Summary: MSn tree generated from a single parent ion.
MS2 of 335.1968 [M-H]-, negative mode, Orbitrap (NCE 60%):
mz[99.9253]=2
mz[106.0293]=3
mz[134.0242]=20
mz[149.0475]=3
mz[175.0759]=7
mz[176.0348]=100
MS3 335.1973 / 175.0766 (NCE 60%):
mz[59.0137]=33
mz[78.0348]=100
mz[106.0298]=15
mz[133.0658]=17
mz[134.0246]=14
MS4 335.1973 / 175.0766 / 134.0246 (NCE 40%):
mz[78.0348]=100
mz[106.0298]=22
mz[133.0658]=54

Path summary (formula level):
C18H27N2O4-, minus C7H16N2O2 gives C11H11O2-
{"formula": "C18H28N2O4", "class": "Carbonyl compounds", "smiles": "CCCC(=O)Nc1ccc(OCC(O)CNC(C)C)c(C(C)=O)c1", "name": "acebutolol"}
